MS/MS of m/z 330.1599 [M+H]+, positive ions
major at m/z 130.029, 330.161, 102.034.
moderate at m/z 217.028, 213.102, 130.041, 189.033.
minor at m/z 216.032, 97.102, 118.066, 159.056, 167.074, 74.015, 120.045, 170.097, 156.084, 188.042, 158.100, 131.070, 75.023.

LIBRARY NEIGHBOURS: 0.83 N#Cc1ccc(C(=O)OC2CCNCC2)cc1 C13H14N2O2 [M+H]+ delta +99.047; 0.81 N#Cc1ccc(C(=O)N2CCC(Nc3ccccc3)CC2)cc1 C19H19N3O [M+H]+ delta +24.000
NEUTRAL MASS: 329.1528
FORMULA: C21H19N3O
PRECURSOR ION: C21H20N3O+
FRAGMENTS: 213.102 C13H13N2O+, 130.029 C8H4NO+, 102.034 C7H4N+
SMILES: N#Cc1ccc(C(=O)N2CCC(c3cc4ccccc4[nH]3)CC2)cc1
INSTRUMENT: Bruker timsTOF Pro 2
COLLISION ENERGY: stepped 20/40/60 eV
CCS: 182.2
